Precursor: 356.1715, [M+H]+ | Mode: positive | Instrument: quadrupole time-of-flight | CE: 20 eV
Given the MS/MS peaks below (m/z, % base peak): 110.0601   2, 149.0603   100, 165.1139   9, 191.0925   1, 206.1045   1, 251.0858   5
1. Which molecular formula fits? C18H21N5O3
2. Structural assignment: O=C(NCc1ccc2c(c1)OCCO2)N1CCN(c2ncccn2)CC1
